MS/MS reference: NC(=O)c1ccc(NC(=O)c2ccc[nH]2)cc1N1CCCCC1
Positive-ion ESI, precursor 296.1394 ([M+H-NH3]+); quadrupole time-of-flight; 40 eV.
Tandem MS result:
large (>30%) at m/z 159.092 / 173.108.
medium (5-30%) at m/z 92.050 / 94.029 / 119.061 / 131.061 / 133.076 / 168.140 / 175.123 / 201.103 / 229.098 / 268.147.
small (<5%) at m/z 84.082 / 118.053 / 128.107 / 137.072 / 144.069 / 148.112 / 158.084 / 200.085.
